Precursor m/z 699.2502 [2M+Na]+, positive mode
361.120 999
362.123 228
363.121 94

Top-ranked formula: C16H22N2O4S. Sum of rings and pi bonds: 7. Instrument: Bruker timsTOF Pro 2. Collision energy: stepped 20/40/60 eV. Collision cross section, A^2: 241.9.
